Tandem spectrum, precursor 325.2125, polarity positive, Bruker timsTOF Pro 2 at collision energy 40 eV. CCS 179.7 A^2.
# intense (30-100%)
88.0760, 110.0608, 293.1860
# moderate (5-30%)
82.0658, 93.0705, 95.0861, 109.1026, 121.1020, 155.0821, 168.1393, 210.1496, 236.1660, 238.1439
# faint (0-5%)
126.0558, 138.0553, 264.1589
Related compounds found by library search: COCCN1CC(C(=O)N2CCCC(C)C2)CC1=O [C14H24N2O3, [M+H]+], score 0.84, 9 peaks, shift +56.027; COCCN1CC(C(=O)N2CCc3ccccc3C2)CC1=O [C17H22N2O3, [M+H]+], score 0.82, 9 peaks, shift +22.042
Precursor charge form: [M+H]+
Molecular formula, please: C17H28N2O4
Translate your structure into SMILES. C1COCCC12CCN(C(=O)C1CC(=O)N(CCOC)C1)C2C
Chemical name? 1-(2-methoxyethyl)-4-{1-methyl-8-oxa-2-azaspiro[4.5]decane-2-carbonyl}pyrrolidin-2-one
